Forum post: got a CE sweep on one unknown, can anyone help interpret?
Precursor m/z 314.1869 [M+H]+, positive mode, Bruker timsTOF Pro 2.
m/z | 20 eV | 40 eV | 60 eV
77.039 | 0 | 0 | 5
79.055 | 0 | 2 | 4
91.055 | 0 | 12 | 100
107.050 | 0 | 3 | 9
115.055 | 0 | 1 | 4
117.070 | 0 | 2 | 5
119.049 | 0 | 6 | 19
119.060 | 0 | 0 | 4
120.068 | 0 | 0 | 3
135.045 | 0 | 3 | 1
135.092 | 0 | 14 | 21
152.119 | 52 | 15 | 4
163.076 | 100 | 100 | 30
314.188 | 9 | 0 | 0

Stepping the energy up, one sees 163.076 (C10H11O2+) lose its lead to 91.055 (C7H7+).
What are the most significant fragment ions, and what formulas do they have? 163.076 C10H11O2+, 152.119 C8H14N3+, 135.092 C8H11N2+, 119.049 C8H7O+, 91.055 C7H7+
Molecular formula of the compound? C18H23N3O2
SMILES: CC(NCC1CCn2ccnc2C1)c1ccc2c(c1)OCCO2
